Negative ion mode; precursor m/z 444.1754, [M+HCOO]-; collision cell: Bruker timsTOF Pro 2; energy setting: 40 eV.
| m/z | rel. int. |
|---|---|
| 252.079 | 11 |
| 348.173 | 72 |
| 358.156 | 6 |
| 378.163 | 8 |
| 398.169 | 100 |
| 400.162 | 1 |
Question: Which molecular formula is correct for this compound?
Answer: C22H23F2N3O2
Question: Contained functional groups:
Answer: amide; benzene ring; pyridine
Question: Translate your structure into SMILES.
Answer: O=C(Nc1ccncc1)c1ccc(CNC(=O)C2CCCC3(C2)CC3(F)F)cc1
